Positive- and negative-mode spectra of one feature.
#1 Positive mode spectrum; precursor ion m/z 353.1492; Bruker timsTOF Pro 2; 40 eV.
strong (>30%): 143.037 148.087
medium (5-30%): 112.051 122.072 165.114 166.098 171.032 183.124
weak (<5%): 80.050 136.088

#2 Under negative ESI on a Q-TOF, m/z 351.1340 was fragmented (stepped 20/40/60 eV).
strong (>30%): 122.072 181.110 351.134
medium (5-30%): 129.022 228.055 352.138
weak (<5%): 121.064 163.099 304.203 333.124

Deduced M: 352.1419 from 353.1492 as [M+H]+; 352.1413 from 351.1340 as [M-H]-.
Q: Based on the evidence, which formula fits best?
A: C15H21ClN6O2
Q: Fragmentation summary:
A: from the [M-H]- precursor, 333.124 C15H18ClN6O-, 228.055 C9H11ClN3O2-, 181.110 C8H13N4O-, 129.022 C5H6ClN2-, 122.072 C6H8N3-
Q: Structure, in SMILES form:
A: C1(c2nc(C)n[nH]2)CCC(CNC(=O)Cn2nc(C)c(Cl)c2C)O1
